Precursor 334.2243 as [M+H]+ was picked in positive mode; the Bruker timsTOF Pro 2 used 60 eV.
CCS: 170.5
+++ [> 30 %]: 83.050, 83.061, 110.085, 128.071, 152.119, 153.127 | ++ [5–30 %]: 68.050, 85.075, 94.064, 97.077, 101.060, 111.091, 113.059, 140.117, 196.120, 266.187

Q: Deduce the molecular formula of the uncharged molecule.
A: C17H27N5O2
Q: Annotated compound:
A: rac-1-[(2R,3R)-3-[(1H-imidazol-1-yl)methyl]oxolane-2-carbonyl]-4-(pyrrolidin-3-yl)piperazine
Q: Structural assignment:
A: O=C(C1OCCC1Cn1ccnc1)N1CCN(C2CCNC2)CC1
